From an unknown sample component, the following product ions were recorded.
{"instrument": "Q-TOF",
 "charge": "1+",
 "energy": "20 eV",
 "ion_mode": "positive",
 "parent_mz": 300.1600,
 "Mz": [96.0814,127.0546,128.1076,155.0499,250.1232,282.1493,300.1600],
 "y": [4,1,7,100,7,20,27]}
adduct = [M+H]+
formula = C18H21NO3
rdbe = 9
smiles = COCC1(O)CCN(C(=O)c2ccc3ccccc3c2)CC1
